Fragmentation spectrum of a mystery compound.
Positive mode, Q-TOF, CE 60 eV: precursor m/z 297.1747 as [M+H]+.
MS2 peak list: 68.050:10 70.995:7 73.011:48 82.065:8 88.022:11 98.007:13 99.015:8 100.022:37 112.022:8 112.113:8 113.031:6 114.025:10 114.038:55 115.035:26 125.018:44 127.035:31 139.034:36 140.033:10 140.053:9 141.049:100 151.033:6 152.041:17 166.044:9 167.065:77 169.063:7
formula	C14H24N4OS
smiles	CCCCC(C(N)=O)N1CCN(c2nc(C)cs2)CC1
name	2-[4-(4-methyl-1,3-thiazol-2-yl)piperazin-1-yl]hexanamide
